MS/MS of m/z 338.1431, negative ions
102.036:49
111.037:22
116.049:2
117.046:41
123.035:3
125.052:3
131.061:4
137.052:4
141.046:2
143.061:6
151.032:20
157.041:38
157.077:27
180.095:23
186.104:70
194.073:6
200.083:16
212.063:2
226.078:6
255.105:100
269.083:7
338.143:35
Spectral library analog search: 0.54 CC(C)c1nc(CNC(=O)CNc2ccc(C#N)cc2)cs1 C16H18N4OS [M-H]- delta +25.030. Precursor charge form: [M-H]-. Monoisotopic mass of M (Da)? 339.1495. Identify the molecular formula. C18H18FN5O. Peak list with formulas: 255.105 C14H12FN4-, 186.104 C11H12N3-, 157.077 C10H9N2-, 157.041 C9H5N2O-, 117.046 C7H5N2-. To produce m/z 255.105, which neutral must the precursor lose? C4H5NO. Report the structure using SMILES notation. N#Cc1ccc(NCC(=O)N2CCN(c3ccc(F)cn3)CC2)cc1. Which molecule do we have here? 4-({2-[4-(5-fluoropyridin-2-yl)piperazin-1-yl]-2-oxoethyl}amino)benzonitrile. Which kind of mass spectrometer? Bruker timsTOF Pro 2. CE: 20/40/60 eV combined. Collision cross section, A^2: 183.8.
